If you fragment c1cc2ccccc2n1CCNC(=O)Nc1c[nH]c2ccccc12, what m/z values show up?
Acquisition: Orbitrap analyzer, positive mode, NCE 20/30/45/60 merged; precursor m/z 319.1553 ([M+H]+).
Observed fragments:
#m/z | intensidad [%]
133.0757 | 57
135.0549 | 39
159.0550 | 58
161.1070 | 51
202.0973 | 100
319.1554 | 79
